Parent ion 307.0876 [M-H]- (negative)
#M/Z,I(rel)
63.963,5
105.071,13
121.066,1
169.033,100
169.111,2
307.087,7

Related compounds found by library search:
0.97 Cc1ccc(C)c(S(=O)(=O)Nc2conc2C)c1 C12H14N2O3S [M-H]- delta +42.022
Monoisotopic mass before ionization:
308.0943
Possible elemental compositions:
C13H16N4O3S (+1.8 ppm), C7H19Cl2FN6O2 (+5.9 ppm), C15H17ClN2O3 (+6.8 ppm), C11H21ClF3O2P (+9.4 ppm); 56 CHNOPSFCl formulas within 10 ppm
State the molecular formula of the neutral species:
C13H16N4O3S
Which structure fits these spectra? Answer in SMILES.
Cc1ccc(C)c(S(=O)(=O)Nc2c(C(N)=O)n[nH]c2C)c1
MS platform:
Bruker timsTOF Pro 2
Energy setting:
stepped 20/40/60 eV
CCS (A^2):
166.0
